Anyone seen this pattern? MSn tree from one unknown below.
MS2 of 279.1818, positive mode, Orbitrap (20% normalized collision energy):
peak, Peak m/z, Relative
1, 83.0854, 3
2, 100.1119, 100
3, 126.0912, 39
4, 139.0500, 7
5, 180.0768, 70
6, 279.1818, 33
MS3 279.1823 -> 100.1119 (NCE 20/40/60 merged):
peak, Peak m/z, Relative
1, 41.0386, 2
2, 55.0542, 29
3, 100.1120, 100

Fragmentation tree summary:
C14H23N4O2+ -(C8H9N3O2)-> C6H14N+
Adduct: [M+H]+
Formula: C14H22N4O2
Smiles: Cc1nnc(C2CC(NC(=O)N3CCCCCC3)C2)o1
